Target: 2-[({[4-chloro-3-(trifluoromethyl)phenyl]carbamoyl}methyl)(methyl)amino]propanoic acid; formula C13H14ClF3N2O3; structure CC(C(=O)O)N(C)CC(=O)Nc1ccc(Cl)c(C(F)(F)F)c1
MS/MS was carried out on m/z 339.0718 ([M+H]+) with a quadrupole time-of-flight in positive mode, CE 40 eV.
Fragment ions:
- mz:70.0653 int:233 assignment:C4H8N+
- mz:88.0756 int:1000 assignment:C4H10NO+
- mz:116.0708 int:692 assignment:C5H10NO2+
- mz:208.0144 int:29 assignment:C8H6ClF3N+
- mz:222.0292 int:295
- mz:293.0655 int:155 assignment:C12H13ClF3N2O+
CCS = 173.7
